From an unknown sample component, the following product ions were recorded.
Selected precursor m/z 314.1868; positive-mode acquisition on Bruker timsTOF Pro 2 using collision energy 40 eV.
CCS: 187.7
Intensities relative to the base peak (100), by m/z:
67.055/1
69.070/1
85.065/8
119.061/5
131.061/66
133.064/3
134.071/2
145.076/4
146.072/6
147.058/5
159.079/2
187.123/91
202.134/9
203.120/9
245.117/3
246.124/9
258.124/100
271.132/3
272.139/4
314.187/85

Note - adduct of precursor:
[M+H]+
Which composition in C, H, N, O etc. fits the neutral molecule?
C18H23N3O2
Give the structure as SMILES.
C1CCCOC1c1nc(-c2ccc(N3CCCCC3)cc2)no1
Q: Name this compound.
1-{4-[5-(oxan-2-yl)-1,2,4-oxadiazol-3-yl]phenyl}piperidine
